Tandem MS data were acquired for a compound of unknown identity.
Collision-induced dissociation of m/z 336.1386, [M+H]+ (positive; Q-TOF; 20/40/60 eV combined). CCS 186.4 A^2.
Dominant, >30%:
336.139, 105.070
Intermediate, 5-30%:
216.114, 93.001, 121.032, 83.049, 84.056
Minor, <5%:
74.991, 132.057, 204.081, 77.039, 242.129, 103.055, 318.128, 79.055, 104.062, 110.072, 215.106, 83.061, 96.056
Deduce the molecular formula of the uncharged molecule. C16H21N3O3S. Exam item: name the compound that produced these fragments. N-{1-[2-(ethanesulfonyl)ethyl]-1H-pyrazol-4-yl}-2-(2-methylphenyl)acetamide. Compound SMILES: CCS(=O)(=O)CCn1cc(NC(=O)Cc2ccccc2C)cn1.
